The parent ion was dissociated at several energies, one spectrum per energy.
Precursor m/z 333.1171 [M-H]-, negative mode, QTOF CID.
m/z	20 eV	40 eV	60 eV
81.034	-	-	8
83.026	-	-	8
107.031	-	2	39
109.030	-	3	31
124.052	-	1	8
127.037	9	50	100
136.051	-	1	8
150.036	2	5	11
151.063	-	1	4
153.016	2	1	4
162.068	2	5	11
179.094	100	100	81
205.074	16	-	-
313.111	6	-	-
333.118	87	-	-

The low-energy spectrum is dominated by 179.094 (C8H11N4O-), the high-energy spectrum by 127.037 (C7H5F2-).
FRAGMENTS: 205.074 C9H9N4O2-; 179.094 C8H11N4O-; 162.068 C8H8N3O-; 150.036 C8H5FNO-; 127.037 C7H5F2-; 107.031 C7H4F-
FORMULA: C16H16F2N4O2
SMILES: O=C(Cc1cccc(F)c1F)NC1CCN(c2ncc[nH]c2=O)C1
NAME: 2-(2,3-difluorophenyl)-N-[1-(3-oxo-3,4-dihydropyrazin-2-yl)pyrrolidin-3-yl]acetamide
